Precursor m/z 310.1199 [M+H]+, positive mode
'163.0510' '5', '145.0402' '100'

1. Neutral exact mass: 309.1113
2. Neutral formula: C17H15N3O3
3. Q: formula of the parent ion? C17H16N3O3+
4. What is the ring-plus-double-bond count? 12
5. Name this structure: 2-phenyl-3-({pyrazolo[1,5-a]pyridin-3-yl}formamido)propanoic acid
6. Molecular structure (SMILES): O=C(NCC(C(=O)O)c1ccccc1)c1cnn2ccccc12
7. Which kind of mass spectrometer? Bruker timsTOF Pro 2
8. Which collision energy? 20 eV
9. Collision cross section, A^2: 245.8
